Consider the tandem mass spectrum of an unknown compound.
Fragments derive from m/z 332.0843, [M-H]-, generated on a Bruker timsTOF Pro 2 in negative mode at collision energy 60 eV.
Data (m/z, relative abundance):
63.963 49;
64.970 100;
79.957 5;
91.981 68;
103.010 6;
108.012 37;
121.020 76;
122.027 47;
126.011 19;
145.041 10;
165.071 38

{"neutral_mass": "333.0914", "formula": "C13H20ClN3O3S", "rdbe": "5", "groups": "amide; sulfonamide; benzene ring; aryl chloride", "smiles": "CCCN(CC(=O)Nc1ccc(Cl)cc1)S(=O)(=O)N(C)C", "name": "N-(4-chlorophenyl)-2-[(dimethylsulfamoyl)(propyl)amino]acetamide"}
